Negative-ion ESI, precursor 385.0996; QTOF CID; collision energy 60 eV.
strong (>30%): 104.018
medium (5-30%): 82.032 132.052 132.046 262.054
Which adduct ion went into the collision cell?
[M+HCOO]-
Mass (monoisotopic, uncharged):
340.1012
Possible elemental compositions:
C14H15ClF2N6 (-0.2 ppm), C16H21ClN2O2S (+0.5 ppm), C12H19F2N2O5P (+4.2 ppm), C16H18ClFN2O3 (+7.1 ppm); 89 CHNOPSFCl formulas within 10 ppm
Proposed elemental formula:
C16H21ClN2O2S
MS2 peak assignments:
104.018 C3H6NOS-
Candidate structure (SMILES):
O=C(NCC1(O)CCSC1)NCC1(c2ccc(Cl)cc2)CC1
What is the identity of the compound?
3-{[1-(4-chlorophenyl)cyclopropyl]methyl}-1-[(3-hydroxythiolan-3-yl)methyl]urea
